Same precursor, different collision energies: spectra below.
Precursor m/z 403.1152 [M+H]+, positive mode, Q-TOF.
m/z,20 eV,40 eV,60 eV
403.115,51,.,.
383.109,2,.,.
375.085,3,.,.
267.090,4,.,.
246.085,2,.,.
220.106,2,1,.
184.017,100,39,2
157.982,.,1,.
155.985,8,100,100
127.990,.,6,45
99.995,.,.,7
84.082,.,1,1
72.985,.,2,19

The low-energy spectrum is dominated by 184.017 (C8H7ClNO2+), the high-energy spectrum by 155.985 (C6H3ClNO2+).
FRAGMENTS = 184.017 C8H7ClNO2+; 155.985 C6H3ClNO2+; 127.990 C5H3ClNO+
FORMULA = C17H18ClF3N4O2
SMILES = CCOc1ncc(C(=O)N2CCCC(n3ccc(C(F)(F)F)n3)C2)cc1Cl
